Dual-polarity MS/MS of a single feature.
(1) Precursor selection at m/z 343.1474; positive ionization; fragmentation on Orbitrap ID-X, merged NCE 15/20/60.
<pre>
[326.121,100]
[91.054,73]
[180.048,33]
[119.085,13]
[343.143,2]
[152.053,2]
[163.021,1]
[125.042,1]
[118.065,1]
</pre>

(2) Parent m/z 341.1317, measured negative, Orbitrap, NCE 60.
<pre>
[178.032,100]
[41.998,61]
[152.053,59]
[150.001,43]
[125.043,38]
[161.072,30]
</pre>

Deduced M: 342.1401 from 343.1474 as [M+H]+, 342.1390 from 341.1317 as [M-H]-.
formula: C19H22N2O2S
fragments: from the [M-H]- precursor, 178.032 C9H8NOS-; 152.053 C8H10NS-; 150.001 C7H4NOS-; 41.998 CNO-
smiles: CCC(C(=O)Nc1sc2c(c1C(N)=O)CCCC2)c1ccccc1
